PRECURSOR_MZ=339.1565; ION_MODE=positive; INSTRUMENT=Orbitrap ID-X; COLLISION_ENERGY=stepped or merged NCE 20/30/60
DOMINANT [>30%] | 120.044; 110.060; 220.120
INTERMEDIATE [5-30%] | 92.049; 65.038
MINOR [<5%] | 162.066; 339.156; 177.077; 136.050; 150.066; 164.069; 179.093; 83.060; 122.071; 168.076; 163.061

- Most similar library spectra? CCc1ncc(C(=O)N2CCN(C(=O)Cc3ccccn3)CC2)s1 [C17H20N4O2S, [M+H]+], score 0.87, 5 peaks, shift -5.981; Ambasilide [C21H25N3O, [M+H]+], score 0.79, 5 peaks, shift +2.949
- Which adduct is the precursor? [M+H]+
- Monoisotopic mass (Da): 338.1491
- Which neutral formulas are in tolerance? C17H18N6O2 (+0.3 ppm), C15H27ClO6 (-1.2 ppm), C11H23ClF4N4O (-1.3 ppm), C17H26N2OS2 (+1.7 ppm), C11H24Cl2N8 (-2.6 ppm); 28 CHNOPSFCl formulas within 5 ppm
- Which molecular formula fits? C17H18N6O2
- Output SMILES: Cc1noc2ncnc(N3CCN(C(=O)Cc4ccccn4)CC3)c12
